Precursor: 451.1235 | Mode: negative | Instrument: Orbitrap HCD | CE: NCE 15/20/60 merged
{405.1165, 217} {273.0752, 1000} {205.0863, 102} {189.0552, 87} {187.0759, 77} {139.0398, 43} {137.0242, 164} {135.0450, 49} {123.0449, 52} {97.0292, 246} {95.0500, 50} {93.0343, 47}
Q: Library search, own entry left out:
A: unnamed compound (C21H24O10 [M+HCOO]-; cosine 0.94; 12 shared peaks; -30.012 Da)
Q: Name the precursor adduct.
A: [M+HCOO]-
Q: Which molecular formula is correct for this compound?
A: C20H22O9
Q: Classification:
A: Flavonoids / Flavonoid glycosides
Q: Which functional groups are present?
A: phenol; alcohol; benzene ring
Q: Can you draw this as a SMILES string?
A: OCC1OC(Oc2cc(O)c3c(c2)OC(c2ccc(O)cc2)C(O)C3)C(O)C1O
